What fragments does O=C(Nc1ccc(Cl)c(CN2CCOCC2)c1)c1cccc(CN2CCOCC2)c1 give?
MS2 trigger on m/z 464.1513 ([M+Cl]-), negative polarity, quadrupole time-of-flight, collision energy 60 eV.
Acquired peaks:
strong (>30%): 185.071 342.115 428.146 428.175 429.179
medium (5-30%): 257.058 285.081 343.118
